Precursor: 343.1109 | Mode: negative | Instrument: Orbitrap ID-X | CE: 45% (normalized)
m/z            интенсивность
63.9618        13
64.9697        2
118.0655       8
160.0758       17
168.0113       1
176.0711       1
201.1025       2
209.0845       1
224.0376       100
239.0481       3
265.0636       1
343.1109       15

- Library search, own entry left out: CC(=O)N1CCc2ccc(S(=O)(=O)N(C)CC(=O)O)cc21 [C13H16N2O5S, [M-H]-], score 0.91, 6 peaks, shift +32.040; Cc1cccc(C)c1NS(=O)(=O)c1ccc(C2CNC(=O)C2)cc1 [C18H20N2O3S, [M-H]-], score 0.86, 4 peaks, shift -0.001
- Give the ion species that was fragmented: [M-H]-
- what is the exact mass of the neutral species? 344.1195
- Elemental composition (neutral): C18H20N2O3S
- Record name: 1-acetyl-N-(1-phenylethyl)-5-indolinesulfonamide
- Putative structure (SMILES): CC(=O)N1CCc2cc(S(=O)(=O)NC(C)c3ccccc3)ccc21
